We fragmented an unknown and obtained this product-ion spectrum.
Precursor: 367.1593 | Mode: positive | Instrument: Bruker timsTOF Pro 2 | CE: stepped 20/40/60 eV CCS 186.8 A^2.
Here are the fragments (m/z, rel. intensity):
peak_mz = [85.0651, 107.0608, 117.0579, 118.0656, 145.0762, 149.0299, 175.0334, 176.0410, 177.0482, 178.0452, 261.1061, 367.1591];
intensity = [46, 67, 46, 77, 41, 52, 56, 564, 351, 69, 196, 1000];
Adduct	[M+H]+
Neutral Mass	366.1514
Precursor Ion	C20H23N4OS+
Fragments	261.1061 C14H17N2OS+, 177.0482 C9H9N2S+, 176.0410 C9H8N2S+
Formula	C20H22N4OS
Smiles	CC(Sc1ncc(-c2ccccc2)n1CC1CCCO1)c1ncccn1
